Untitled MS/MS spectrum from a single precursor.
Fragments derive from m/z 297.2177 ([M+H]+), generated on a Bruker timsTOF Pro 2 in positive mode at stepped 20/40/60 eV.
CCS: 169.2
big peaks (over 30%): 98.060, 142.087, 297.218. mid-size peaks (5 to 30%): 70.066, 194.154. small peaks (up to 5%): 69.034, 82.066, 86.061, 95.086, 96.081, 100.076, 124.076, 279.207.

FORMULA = C16H28N2O3
GROUPS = lactam; alcohol; tertiary amine
SMILES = O=C1CCCN1CC(O)CN1CCOCC2(CCCC2)C1
